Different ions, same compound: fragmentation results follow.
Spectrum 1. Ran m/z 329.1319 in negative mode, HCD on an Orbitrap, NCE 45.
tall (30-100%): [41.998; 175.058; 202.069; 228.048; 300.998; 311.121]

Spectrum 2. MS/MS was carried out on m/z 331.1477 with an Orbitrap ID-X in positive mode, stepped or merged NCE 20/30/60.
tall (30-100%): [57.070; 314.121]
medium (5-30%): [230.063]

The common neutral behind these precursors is 330.1392 from 329.1319 as [M-H]-; 330.1404 from 331.1477 as [M+H]+.
Candidate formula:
C18H22N2O2S
Identify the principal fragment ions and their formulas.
from the [M-H]- precursor, 311.121 C18H19N2OS-; 228.048 C13H10NOS-; 202.069 C12H12NS-; 41.998 CNO-
Give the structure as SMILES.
Cc1c(Cc2ccccc2)sc(NC(=O)C(C)(C)C)c1C(N)=O
